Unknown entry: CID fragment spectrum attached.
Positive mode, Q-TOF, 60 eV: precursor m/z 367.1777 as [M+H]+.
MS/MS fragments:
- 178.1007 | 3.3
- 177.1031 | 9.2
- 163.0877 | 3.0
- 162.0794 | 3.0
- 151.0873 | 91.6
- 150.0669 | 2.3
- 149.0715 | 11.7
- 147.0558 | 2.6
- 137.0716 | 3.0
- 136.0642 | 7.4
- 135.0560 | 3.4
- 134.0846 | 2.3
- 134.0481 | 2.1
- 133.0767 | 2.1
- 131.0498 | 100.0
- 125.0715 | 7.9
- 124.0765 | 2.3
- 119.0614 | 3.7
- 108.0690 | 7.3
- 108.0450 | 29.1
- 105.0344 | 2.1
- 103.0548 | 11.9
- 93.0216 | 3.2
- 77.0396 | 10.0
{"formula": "C20H22N4O3", "smiles": "c1cnc(N2CCN(C(=O)NCc3cc4ccccc4o3)CC2)cc1OC"}
